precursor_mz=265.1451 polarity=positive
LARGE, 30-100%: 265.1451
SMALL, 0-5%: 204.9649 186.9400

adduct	[M+H]+
neutral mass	264.1375
candidate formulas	C16H16N4 (+1.2 ppm), C13H25FS2 (-1.3 ppm), C8H17F5N4 (+1.8 ppm), C12H21FO5 (+2.0 ppm); 6 CHNOPSFCl formulas within 5 ppm
formula	C16H16N4
precursor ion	C16H17N4+
instrument	Orbitrap ID-X
collision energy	20% (normalized)
